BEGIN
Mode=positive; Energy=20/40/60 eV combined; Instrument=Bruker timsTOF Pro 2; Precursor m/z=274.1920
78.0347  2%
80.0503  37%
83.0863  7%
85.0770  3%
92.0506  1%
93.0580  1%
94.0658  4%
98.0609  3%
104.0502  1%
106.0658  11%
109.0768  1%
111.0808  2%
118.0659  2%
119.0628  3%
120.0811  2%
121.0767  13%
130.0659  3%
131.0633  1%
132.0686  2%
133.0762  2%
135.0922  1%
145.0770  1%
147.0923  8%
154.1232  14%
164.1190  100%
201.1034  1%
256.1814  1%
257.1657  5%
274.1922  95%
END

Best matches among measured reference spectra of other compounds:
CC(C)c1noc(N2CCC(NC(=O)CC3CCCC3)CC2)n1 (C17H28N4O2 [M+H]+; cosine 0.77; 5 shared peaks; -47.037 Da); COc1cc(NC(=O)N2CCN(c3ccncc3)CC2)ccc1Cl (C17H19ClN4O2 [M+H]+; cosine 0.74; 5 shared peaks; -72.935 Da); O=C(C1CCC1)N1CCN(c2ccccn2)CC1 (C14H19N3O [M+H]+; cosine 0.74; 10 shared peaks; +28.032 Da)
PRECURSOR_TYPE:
[M+H]+
Formula:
C16H23N3O
Enter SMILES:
CC1(C)CC(C(=O)N2CCNC(c3cccnc3)C2)C1
